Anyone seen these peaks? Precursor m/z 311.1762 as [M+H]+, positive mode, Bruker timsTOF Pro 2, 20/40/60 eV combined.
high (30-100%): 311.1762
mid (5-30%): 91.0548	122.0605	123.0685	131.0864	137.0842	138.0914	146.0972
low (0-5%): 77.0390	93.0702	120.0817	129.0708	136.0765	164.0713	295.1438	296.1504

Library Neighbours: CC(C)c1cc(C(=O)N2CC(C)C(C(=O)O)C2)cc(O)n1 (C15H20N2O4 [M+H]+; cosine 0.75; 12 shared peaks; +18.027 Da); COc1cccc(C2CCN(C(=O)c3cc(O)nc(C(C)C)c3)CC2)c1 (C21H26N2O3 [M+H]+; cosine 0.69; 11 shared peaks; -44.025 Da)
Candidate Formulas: C19H22N2O2 (+2.6 ppm), C14H28FO4P (-6.5 ppm), C13H27ClN2O4 (+9.6 ppm); 25 CHNOPSFCl formulas within 10 ppm
Formula: C19H22N2O2
Groups: amide, benzene ring, pyridine, pyrrolidine
Smiles: CC(C)c1cc(C(=O)N2CCC(c3ccccc3)C2)cc(O)n1
